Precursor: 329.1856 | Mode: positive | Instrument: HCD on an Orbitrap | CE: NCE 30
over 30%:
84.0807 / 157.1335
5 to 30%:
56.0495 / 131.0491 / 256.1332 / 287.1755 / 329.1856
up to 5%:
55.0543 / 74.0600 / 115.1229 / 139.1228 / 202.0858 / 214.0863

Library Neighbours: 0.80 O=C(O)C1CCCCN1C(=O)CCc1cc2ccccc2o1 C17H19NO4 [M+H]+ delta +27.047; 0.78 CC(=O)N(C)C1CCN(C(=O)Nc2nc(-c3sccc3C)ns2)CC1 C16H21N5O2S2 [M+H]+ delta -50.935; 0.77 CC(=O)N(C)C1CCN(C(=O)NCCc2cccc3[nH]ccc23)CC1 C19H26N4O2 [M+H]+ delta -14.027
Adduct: [M+H]+
Formula: C19H24N2O3
Fragments: 157.1335 C8H17N2O+, 131.0491 C9H7O+, 84.0807 C5H10N+
Diagnostic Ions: 84.0807 = tetrahydropyridinium (piperidine type)
Groups: amide, benzene ring, piperidine, furan
Smiles: CC(=O)N(C)C1CCN(C(=O)CCc2cc3ccccc3o2)CC1
Name: N-{1-[3-(1-benzofuran-2-yl)propanoyl]piperidin-4-yl}-N-methylacetamide
